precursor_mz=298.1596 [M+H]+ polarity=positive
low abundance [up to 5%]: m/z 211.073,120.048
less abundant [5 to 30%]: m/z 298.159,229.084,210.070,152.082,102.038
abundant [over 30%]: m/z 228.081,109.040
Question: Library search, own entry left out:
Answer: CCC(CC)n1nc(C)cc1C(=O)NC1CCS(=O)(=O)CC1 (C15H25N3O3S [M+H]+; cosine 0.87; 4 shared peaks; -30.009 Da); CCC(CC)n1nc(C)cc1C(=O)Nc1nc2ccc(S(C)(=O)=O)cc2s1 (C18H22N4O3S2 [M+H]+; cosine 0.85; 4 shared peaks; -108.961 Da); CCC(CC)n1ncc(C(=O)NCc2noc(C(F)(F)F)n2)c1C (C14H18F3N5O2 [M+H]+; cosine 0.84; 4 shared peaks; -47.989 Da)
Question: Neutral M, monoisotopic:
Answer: 297.1511
Question: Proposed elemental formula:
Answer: C14H23N3O2S
Question: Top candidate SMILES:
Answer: n1(C(CC)CC)nc(C)cc1C(=O)N1CC[S+]([O-])CC1
Question: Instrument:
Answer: Bruker timsTOF Pro 2
Question: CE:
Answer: 20 eV
Question: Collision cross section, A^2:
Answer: 167.7
